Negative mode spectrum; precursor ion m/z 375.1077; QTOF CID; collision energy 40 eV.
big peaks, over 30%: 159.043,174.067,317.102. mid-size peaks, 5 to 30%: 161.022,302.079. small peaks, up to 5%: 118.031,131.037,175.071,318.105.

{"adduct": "[M-H]-", "formula": "C18H15F3N4O2", "fragments": "317.102 C16H12F3N4-, 174.067 C9H8N3O-", "smiles": "Cn1ncnc1-c1ccc(OCC(=O)Nc2cccc(C(F)(F)F)c2)cc1"}
